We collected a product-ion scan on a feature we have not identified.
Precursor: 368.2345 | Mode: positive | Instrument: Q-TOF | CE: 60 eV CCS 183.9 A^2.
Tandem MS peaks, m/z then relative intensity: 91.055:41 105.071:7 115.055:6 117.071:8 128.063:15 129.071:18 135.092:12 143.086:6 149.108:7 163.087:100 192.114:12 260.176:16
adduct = [M+H]+
formula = C22H29N3O2
groups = amide, alcohol, benzene ring, piperidine, pyrazole
smiles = C1CCCc2nn(C)c(C(=O)N3CCCC(CO)(Cc4ccccc4)C3)c21
